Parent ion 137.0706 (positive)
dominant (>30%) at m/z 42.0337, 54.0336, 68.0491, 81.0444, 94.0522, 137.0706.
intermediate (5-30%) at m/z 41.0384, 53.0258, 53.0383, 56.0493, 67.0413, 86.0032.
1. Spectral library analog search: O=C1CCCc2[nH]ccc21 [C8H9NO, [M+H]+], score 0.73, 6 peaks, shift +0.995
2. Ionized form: [M+H-H2O]+
3. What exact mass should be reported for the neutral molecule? 154.0742
4. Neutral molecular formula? C7H10N2O2
5. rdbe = 4
6. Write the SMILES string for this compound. CCc1cc(C(=O)O)nn1C
7. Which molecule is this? 5-ethyl-1-methyl-1H-pyrazole-3-carboxylic acid
8. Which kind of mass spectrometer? Orbitrap ID-X
9. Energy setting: NCE 45%
